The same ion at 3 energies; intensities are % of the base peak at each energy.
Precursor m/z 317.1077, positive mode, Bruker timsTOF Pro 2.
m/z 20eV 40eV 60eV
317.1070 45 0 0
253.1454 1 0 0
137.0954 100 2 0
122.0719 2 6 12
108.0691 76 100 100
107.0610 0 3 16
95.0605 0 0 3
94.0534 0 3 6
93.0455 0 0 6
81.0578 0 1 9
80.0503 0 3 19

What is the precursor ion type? [M+H]+
Which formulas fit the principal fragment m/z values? 122.0719 C6H8N3+, 108.0691 C6H8N2+, 107.0610 C6H7N2+, 80.0503 C5H6N+
Formula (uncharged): C15H16N4O2S
Enter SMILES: Cc1ccc(C#N)cc1S(=O)(=O)Nc1cccnc1N(C)C
